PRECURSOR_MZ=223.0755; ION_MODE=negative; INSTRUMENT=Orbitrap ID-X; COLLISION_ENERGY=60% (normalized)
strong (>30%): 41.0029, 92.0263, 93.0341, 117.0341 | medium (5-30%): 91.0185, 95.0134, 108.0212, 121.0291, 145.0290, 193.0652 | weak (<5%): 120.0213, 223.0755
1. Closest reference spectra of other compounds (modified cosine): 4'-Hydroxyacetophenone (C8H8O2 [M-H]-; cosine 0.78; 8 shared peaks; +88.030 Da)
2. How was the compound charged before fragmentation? [M-H]-
3. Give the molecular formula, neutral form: C15H12O2
4. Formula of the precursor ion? C15H11O2-
5. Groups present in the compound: ketone, phenol, benzene ring
6. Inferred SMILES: O=C(C=Cc1ccccc1)c1ccc(O)cc1
7. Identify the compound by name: 4'-Hydroxychalcone
